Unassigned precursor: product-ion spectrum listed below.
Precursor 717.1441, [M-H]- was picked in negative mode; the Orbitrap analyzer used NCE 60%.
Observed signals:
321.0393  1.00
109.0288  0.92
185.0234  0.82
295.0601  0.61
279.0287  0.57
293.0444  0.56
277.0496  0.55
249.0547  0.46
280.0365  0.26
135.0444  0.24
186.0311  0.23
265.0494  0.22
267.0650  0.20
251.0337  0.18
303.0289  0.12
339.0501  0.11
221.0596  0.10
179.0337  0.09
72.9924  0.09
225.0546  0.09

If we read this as [M-H]-, the neutral should be 717.1441 + 1.0073 = 718.1514 Da.
Mass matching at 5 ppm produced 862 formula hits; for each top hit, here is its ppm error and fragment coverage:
C29H35FN2O14S2 0.0 ppm, 100%
C36H27ClN8O5S 0.0 ppm, 100%
C42H19FN8O4 +0.1 ppm, 100%
C37H32Cl2F4O6 +0.2 ppm, 100%
C36H30O16 -2.8 ppm, 100%
Fragment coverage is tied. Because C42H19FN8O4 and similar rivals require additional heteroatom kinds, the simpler C36H30O16 is chosen (-2.8 ppm; RDBE 22).
Fragments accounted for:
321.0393 C18H9O6-, loss of C18H20O10
295.0601 C17H11O5-, loss of C19H18O11
293.0444 C17H9O5-, loss of C19H20O11
277.0496 C17H9O4-, loss of C19H20O12
249.0547 C16H9O3-, loss of C20H20O13
186.0311 C11H6O3-, loss of C25H23O13
185.0234 C11H5O3-, loss of C25H24O13
135.0444 C8H7O2-, loss of C28H22O14
109.0288 C6H5O2-, loss of C30H24O14
Pretty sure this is Salvianolic acid E, C36H30O16, SMILES O=C(C=Cc1ccc(O)c(O)c1C(=Cc1ccc(O)c(O)c1)C(=O)OC(Cc1ccc(O)c(O)c1)C(=O)O)OC(Cc1ccc(O)c(O)c1)C(=O)O.
Stereochemistry: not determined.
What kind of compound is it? Phenylpropanoids and polyketides / Stilbenes
